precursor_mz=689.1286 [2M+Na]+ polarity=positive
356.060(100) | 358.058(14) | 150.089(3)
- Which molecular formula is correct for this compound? C13H19NO5S2
- Which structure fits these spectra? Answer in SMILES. CC(C)CN(CCC(=O)O)C(=O)c1ccc(S(C)(=O)=O)s1
- MS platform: Bruker timsTOF Pro 2
- CE: 20/40/60 eV combined
- Collision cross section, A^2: 237.6
